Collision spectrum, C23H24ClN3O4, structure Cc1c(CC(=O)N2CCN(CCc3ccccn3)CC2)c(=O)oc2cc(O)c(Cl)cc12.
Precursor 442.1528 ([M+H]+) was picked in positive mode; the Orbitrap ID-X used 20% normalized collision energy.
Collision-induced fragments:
99.0914 3
192.1491 5
251.0102 8
349.0947 98
442.1528 100
